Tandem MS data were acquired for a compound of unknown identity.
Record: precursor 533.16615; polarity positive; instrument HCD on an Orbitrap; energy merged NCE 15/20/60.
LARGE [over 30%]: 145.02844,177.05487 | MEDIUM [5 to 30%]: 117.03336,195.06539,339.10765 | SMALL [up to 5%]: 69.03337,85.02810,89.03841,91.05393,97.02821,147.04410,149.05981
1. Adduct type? [M+H-H2O]+
2. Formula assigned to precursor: C26H29O12+
3. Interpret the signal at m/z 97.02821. C5H5O2+
4. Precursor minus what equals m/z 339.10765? C10H10O4
5. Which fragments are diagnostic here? 177.05487 = feruloyl acylium; 147.04410 = coumaroyl acylium
6. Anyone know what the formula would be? C26H30O13
7. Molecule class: Phenylpropanoids and polyketides > Cinnamic acids and derivatives > Hydroxycinnamic acids and derivatives
8. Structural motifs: ester; lactone; phenol; alcohol; methoxy; benzene ring
9. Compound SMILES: C=CC1C(OC2OC(CO)C(O)C(OC(=O)C=Cc3ccc(O)c(OC)c3)C2O)OC=C2C(=O)OCCC21O
